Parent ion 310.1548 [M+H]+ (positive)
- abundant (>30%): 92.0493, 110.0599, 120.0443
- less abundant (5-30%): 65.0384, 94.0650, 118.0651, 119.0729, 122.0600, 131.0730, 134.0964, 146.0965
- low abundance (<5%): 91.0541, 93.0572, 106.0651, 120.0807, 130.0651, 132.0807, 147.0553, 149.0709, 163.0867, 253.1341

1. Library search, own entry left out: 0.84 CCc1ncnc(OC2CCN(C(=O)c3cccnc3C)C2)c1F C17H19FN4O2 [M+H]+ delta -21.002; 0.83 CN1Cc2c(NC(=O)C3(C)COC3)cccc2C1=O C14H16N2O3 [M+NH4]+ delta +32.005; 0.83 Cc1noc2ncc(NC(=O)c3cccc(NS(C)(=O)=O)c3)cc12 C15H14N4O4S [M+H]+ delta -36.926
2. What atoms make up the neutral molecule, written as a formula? C18H19N3O2
3. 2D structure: Cc1ccc(N2CCN(C(=O)c3ccc(C)nc3)CC2=O)cc1
4. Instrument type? Orbitrap ID-X
5. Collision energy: NCE 60
